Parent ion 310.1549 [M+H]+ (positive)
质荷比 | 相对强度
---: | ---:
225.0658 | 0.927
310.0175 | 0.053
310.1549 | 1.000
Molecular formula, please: C18H19N3O2. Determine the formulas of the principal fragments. 225.0658 C13H9N2O2+. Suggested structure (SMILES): O=C(Nc1cccc(C(=O)N2CCCCC2)c1)c1ccncc1. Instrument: Orbitrap ID-X. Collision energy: NCE 20%.
